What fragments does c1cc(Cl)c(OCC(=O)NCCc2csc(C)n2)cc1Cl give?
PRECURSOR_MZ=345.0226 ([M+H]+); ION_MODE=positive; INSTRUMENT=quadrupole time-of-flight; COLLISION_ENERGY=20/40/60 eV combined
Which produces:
#m/z, Abundance, annotation
84.0031, 16, 
85.0110, 59, 
111.0000, 6, C6H4Cl+
113.0298, 7, C5H7NS+
114.0377, 9, C5H8NS+
124.0219, 5, C6H6NS+
125.0298, 33, C6H7NS+
126.0378, 100, C6H8NS+
174.9708, 5, C7H5Cl2O+
184.0669, 7, C8H12N2OS+
345.0232, 77, C14H15Cl2N2O2S+
CCS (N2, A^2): 179.0
